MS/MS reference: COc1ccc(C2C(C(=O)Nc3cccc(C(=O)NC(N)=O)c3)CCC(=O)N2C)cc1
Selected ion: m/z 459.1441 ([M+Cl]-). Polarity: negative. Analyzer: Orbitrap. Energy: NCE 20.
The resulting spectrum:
dominant: 380.164, 423.170 | intermediate: 406.143
